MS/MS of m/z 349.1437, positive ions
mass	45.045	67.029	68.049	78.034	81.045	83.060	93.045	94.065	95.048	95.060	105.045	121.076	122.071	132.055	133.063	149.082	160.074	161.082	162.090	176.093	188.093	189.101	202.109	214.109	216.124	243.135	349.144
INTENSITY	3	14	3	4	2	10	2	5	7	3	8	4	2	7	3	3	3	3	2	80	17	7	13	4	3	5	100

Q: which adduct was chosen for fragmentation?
[M+H]+
Formula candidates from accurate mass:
C15H20N6O2S (-1.2 ppm), C9H19F3N6O5 (-1.4 ppm), C17H21ClN4O2 (+3.2 ppm), C12H26FO8P (+4.3 ppm), C17H20F4O3 (+4.5 ppm); 38 CHNOPSFCl formulas within 5 ppm
Suggest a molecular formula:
C15H20N6O2S
Label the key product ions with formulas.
202.109 C10H12N5+; 189.101 C9H11N5+; 188.093 C9H10N5+; 176.093 C8H10N5+; 132.055 C7H6N3+; 105.045 C6H5N2+; 83.060 C4H7N2+; 67.029 C3H3N2+
functional_groups:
sulfonamide; piperazine; pyrazole; pyrimidine
Best-matching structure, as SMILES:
Cc1cnn(-c2cc(N3CCN(S(=O)(=O)C4CC4)CC3)ncn2)c1
Compound:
4-[4-(cyclopropanesulfonyl)piperazin-1-yl]-6-(4-methyl-1H-pyrazol-1-yl)pyrimidine
MS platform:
Orbitrap ID-X, MSn scans merged into one pseudo-MS2
CE:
stepped or merged NCE 20/40/45/60
